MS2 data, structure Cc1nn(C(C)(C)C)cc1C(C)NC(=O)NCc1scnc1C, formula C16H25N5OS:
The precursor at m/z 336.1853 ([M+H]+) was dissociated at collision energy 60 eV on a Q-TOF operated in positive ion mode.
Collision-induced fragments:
> 68.050  2
> 80.049  2
> 82.066  3
> 83.060  14
> 85.011  4
> 86.006  7
> 95.060  3
> 100.022  23
> 109.076  92
> 112.022  22
> 113.030  52
> 152.082  6
> 155.028  100
> 172.055  4
